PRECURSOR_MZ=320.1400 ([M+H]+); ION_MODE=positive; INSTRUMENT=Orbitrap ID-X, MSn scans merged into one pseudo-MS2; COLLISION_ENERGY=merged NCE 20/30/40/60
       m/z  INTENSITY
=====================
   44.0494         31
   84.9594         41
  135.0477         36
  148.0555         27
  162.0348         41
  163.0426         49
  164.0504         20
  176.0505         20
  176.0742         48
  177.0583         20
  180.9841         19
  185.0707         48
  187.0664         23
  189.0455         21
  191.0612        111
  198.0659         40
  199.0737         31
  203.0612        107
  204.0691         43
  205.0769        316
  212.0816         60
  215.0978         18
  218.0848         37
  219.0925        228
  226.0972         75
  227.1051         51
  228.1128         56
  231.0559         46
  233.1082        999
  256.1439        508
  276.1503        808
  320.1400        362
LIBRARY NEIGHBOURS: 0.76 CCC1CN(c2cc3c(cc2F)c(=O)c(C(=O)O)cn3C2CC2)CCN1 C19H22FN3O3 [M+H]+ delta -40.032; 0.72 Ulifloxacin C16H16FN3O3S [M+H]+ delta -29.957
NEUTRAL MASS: 319.1332
FORMULA: C16H18FN3O3
FRAGMENTS: 276.1503 C15H19FN3O+; 256.1439 C15H18N3O+; 233.1082 C13H14FN2O+; 226.0972 C13H12N3O+; 219.0925 C12H12FN2O+; 205.0769 C11H10FN2O+; 203.0612 C11H8FN2O+; 191.0612 C10H8FN2O+
CLASS: Quinolines and derivatives / Quinoline carboxylic acids
NAME: norfloxacin
SMILES: CCn1cc(C(=O)O)c(=O)c2cc(F)c(N3CCNCC3)cc21
